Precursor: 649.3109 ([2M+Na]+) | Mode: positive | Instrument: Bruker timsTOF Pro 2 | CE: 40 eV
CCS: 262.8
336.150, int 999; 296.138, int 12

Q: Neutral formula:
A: C15H21F2N3O2
